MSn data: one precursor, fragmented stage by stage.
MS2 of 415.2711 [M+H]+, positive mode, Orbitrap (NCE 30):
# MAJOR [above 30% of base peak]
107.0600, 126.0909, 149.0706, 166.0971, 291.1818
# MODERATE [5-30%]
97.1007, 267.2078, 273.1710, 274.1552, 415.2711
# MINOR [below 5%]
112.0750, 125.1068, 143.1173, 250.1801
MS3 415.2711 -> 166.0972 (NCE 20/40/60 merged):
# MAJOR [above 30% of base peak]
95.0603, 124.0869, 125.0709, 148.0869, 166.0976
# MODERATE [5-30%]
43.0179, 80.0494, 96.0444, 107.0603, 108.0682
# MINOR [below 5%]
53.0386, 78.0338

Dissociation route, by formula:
C23H35N4O3+ -(C15H23NO2)-> C8H12N3O+
1. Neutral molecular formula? C23H34N4O3
2. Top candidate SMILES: CC(=O)Nc1ccc(CNC(=O)C2CCC(NC(=O)CC3CCCCC3)CC2)cn1
